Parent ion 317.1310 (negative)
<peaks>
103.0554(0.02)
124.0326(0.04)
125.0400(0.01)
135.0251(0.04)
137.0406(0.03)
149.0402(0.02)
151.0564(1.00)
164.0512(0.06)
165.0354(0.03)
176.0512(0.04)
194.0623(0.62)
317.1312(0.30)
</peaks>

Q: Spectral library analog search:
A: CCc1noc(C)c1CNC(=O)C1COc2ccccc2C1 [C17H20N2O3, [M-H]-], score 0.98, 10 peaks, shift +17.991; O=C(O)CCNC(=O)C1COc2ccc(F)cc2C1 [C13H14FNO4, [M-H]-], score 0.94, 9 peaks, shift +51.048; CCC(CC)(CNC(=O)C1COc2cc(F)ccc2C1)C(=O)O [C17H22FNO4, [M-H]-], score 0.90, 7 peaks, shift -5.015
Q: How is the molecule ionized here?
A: [M-H]-
Q: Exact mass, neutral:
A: 318.1380
Q: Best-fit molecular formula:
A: C17H19FN2O3
Q: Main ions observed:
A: 194.0623 C10H9FNO2-, 176.0512 C10H7FNO-, 165.0354 C9H6FO2-, 164.0512 C9H7FNO-, 151.0564 C9H8FO-, 137.0406 C8H6FO-, 135.0251 C8H4FO-, 124.0326 C7H5FO-
Q: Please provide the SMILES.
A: O=C(NCc1c(CC)noc1C)C1COc2ccc(F)cc2C1
Q: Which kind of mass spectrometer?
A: Bruker timsTOF Pro 2
Q: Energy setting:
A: 20/40/60 eV combined
Q: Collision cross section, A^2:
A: 177.2
